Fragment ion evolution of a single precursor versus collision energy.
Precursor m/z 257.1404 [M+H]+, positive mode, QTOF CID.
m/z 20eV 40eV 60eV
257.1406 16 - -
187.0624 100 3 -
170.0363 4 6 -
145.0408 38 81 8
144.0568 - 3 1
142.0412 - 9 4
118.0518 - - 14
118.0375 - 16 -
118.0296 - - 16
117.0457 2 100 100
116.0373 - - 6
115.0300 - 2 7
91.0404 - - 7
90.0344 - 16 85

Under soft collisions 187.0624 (C9H7N4O+) leads; under hard collisions 117.0457 (C7H5N2+) leads.
Q: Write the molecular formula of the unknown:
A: C14H16N4O
Q: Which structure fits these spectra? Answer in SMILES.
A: CCC(C)(C)c1noc(-c2ccc(C#N)nc2C)n1
